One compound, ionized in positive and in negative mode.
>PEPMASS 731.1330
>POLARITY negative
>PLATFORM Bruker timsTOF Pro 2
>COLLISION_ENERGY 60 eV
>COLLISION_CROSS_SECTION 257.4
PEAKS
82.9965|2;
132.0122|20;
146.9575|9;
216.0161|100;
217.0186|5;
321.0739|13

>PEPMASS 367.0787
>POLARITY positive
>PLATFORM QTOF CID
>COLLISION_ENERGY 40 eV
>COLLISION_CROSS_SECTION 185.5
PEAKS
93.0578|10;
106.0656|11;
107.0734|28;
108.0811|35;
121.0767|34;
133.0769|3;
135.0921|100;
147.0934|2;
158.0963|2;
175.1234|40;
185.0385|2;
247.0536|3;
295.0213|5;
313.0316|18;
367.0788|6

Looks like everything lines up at 366.0701 from 731.1330 as [2M-H]-; 366.0714 from 367.0787 as [M+H]+ neutral.
{"formula": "C16H18N2O4S2", "fragments": "from the [M+H]+ precursor, 175.1234 C11H15N2+, 135.0921 C8H11N2+, 121.0767 C7H9N2+, 108.0811 C7H10N+, 107.0734 C7H9N+", "smiles": "Cc1ccc(CN(CC2CC2)S(=O)(=O)c2csc(C(=O)O)c2)cn1"}
